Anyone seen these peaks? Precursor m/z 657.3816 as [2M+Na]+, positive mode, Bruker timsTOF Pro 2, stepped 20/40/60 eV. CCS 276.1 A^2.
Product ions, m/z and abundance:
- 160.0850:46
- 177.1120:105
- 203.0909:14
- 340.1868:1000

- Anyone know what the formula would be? C15H23N7O
- Assign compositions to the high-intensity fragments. 340.1868 C15H23N7NaO+; 177.1120 C7H14N4Na+; 160.0850 C7H11N3Na+
- Write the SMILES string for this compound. CN(C)CCn1ccc(NC(=O)Nc2cc(C3CC3C)n[nH]2)n1
